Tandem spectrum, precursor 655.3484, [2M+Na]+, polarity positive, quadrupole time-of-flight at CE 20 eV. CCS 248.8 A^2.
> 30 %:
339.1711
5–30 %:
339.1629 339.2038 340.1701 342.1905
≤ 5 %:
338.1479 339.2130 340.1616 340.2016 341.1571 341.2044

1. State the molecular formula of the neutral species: C18H24N2O3
